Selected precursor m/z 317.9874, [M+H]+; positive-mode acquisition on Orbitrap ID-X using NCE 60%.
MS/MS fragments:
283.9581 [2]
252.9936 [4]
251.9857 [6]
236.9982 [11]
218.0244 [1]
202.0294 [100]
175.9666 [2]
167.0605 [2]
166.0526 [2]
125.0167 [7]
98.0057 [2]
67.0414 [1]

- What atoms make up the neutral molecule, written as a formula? C11H9Cl2N3O2S
- Predicted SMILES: NS(=O)(=O)c1cnccc1Nc1ccc(Cl)c(Cl)c1
